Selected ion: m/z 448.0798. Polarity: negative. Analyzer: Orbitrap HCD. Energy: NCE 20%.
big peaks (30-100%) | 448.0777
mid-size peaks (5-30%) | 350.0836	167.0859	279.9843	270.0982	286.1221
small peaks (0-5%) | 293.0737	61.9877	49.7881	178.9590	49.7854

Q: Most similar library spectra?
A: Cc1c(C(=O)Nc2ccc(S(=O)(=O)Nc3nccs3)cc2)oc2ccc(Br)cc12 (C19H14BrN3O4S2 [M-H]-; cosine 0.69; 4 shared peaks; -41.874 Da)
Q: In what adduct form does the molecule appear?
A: [M-H]-
Q: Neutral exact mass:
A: 449.0868
Q: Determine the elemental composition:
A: C23H19N3O3S2
Q: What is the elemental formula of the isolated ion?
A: C23H18N3O3S2-
Q: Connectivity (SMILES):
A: O=C(Nc1ccc(S(=O)(=O)Nc2nccs2)cc1)C(c1ccccc1)c1ccccc1
